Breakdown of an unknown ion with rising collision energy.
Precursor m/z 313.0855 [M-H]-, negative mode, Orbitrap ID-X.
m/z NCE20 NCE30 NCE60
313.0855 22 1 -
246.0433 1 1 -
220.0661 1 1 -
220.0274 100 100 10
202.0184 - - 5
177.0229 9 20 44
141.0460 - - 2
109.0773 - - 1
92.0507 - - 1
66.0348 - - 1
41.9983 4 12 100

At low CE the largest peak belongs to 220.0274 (C10H7ClN3O-); by high CE, 41.9983 (CNO-) is largest.
{"fragments": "220.0274 C10H7ClN3O-; 177.0229 C9H6ClN2-; 41.9983 CNO-", "formula": "C16H15ClN4O", "smiles": "CC(NC(=O)c1cn[nH]c1-c1cccc(Cl)c1)c1ccc[nH]1"}
